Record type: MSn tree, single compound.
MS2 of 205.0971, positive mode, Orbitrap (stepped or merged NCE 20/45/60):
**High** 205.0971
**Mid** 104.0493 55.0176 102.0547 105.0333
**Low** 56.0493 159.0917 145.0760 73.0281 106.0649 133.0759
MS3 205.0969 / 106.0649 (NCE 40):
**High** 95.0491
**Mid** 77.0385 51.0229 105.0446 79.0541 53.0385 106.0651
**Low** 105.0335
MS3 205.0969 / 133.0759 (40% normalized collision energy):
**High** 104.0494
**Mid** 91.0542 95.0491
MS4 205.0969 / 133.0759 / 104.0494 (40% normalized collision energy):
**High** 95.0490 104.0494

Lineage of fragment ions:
C11H13N2O2+, minus C4H5NO2 gives C7H8N+
C11H13N2O2+, minus C3H4O2 gives C8H9N2+, minus CH3N gives C7H6N+
{"adduct": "[M+H]+", "formula": "C11H12N2O2", "smiles": "O=C(O)C1CN=C(c2ccccc2)NC1"}
